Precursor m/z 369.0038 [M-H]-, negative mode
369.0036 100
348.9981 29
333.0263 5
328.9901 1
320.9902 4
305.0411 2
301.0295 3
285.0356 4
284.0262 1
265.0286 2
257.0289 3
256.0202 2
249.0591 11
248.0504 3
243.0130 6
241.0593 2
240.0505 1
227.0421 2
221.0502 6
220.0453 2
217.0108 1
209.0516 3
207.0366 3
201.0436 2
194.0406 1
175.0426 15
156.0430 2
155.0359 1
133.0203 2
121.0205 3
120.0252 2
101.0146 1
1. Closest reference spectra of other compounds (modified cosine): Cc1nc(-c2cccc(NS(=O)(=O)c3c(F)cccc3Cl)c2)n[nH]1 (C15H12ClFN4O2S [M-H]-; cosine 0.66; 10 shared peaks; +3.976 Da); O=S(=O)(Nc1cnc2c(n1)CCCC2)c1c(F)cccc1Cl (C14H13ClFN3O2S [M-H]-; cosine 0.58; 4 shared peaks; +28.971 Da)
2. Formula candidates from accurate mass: C16H7ClN4O5 (+1.6 ppm), C14H9ClF2N4O2S (+2.2 ppm), C11H12FO11P (+2.6 ppm); 181 CHNOPSFCl formulas within 10 ppm
3. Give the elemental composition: C14H9ClF2N4O2S
4. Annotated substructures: aniline nitrogen, sulfonamide, benzene ring, aryl fluoride, aryl chloride
5. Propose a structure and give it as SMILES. O=S(=O)(Nc1cc(-c2nc[nH]n2)ccc1F)c1c(F)cccc1Cl
6. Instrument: Bruker timsTOF Pro 2
7. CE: stepped 20/40/60 eV
8. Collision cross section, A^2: 171.0
